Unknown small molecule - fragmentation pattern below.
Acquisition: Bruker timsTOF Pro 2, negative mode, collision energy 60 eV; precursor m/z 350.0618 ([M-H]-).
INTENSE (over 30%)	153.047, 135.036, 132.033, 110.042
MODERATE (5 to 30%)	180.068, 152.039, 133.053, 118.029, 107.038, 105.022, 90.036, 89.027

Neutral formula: C15H14FN3O4S
Write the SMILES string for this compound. CC(=O)Nc1ccc(S(=O)(=O)Nc2ccc(C(N)=O)cc2F)cc1
